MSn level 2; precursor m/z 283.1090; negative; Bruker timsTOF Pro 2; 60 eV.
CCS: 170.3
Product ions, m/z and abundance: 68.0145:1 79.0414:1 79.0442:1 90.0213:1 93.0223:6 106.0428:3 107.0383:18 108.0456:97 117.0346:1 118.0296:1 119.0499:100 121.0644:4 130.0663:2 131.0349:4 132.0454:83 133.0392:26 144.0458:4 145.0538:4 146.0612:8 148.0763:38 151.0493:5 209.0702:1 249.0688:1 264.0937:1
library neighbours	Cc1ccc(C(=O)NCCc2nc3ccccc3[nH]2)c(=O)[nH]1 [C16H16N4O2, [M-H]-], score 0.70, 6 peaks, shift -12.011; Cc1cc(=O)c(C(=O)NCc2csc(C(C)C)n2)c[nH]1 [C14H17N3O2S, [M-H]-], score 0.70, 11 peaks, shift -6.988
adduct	[M-H]-
formula	C16H16N2O3
fragments	148.0763 C9H10NO-; 133.0392 C7H5N2O-; 132.0454 C8H6NO-; 119.0499 C8H7O-; 108.0456 C6H6NO-
smiles	Cc1cc(=O)c(C(=O)N2CCc3ccc(O)cc3C2)c[nH]1
